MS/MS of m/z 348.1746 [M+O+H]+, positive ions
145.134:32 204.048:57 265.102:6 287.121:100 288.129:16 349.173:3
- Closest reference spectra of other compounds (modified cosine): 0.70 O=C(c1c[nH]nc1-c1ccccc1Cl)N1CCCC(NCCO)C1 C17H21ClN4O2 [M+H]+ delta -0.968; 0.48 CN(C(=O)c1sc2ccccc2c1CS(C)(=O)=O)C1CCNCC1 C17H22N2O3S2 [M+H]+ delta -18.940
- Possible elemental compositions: C18H25N3OS (+1.7 ppm), C20H23F2NO (-7.1 ppm), C15H29N3OS2 (-8.4 ppm); 35 CHNOPSFCl formulas within 10 ppm
- MolecularFormula: C18H25N3OS
- Structure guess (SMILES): CN(C)C1CCN(C(=O)CCCc2nc3ccccc3s2)CC1
- MS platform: Bruker timsTOF Pro 2
- Collision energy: 20 eV
- Collision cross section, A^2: 176.2
